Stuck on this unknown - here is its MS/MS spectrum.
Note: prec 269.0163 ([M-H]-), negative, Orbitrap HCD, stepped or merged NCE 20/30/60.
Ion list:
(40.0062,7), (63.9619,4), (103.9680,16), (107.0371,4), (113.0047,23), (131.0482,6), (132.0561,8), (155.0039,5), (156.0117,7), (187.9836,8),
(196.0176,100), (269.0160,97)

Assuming [M-H]-, subtracting the adduct gives 269.0163 + 1.0073 = 270.0236 Da for the neutral.
How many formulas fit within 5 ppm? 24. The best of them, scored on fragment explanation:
C8H12ClFN2O3S -2.0 ppm, 76%
C9H10N4O2S2 -3.5 ppm, 100%
C7HF3N8O +3.8 ppm, 61%
C7H4F2N8S -4.4 ppm, 77%
C9H7FN4O3S +4.8 ppm, 100%
Tied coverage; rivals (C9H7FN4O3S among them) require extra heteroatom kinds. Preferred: C9H10N4O2S2, -3.5 ppm, RDBE 7.
Fragment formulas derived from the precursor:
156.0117 C6H6NO2S-, loss of C3H3N3S
63.9619 O2S-, loss of C9H9N4S
Substructures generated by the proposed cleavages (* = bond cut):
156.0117 *S(=O)(=O)c1ccc(N)cc1
Name: sulfamethizole; Formula: C9H10N4O2S2; SMILES: Cc1nnc(NS(=O)(=O)c2ccc(N)cc2)s1
Chemotaxonomic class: Benzene and substituted derivatives / Benzenesulfonamides
